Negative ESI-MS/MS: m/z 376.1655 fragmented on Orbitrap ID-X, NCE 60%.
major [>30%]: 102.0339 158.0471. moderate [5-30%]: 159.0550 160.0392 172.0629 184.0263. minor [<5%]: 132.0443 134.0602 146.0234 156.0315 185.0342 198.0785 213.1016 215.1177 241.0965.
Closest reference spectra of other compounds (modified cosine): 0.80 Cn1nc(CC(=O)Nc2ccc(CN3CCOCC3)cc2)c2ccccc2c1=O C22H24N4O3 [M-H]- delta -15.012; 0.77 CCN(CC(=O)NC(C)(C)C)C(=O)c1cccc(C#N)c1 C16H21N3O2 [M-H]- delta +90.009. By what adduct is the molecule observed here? [M-H]-. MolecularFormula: C22H23N3O3. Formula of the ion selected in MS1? C22H22N3O3-. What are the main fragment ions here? 184.0263 C10H4N2O2-; 172.0629 C10H8N2O-; 160.0392 C9H6NO2-; 159.0550 C9H7N2O-; 158.0471 C9H6N2O-. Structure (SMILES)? c1(C(=O)CNC(=O)Cc2nn(CC(C)C)c(=O)c3ccccc23)ccccc1. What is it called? EiM08-38448.
